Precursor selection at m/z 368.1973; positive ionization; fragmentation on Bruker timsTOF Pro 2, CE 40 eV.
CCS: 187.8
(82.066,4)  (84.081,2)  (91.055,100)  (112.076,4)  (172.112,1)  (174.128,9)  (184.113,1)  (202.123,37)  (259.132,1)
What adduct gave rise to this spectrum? [M+H]+. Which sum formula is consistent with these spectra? C21H25N3O3. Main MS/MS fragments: 202.123 C13H16NO+; 174.128 C12H16N+; 91.055 C7H7+. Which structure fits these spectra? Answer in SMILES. NC(=O)COc1cccc(NC(=O)C2CCN(Cc3ccccc3)CC2)c1.
